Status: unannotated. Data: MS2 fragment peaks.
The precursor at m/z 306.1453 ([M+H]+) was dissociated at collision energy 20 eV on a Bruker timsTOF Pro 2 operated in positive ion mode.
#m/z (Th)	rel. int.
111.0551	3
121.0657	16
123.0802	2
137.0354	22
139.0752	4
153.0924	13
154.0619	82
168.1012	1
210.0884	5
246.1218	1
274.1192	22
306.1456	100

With [M+H]+ as the ion type, we get M = 306.1453 - 1.0073 = 305.1380.
Formula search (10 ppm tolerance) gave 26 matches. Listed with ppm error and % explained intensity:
C15H19N3O4 +1.5 ppm, 100%
C9H20N7O3P +4.9 ppm, 100%
C13H18F3N3O2 +9.5 ppm, 100%
Coverage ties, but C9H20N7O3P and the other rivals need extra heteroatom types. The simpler C15H19N3O4 is right (+1.5 ppm; RDBE 8).
Assigned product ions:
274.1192 C14H16N3O3+, loss of methanol (CH4O)
154.0619 C6H8N3O2+, loss of C9H12O2
153.0924 C9H13O2+, loss of C6H7N3O2
137.0354 C6H5N2O2+, loss of C9H15NO2
121.0657 C8H9O+, loss of C7H11N3O3
Annotation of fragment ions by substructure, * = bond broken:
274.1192 *CC(NC(=O)c1ccc(=O)n(C)n1)c1ccc(CC)o1
154.0619 *NC(=O)c1ccc(=O)n(C)n1
153.0924 *C(COC)c1ccc(CC)o1
137.0354 *C(=O)c1ccc(=O)n(C)n1
Conclusion: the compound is CCc1ccc(C(COC)NC(=O)c2ccc(=O)n(C)n2)o1, formula C15H19N3O4.
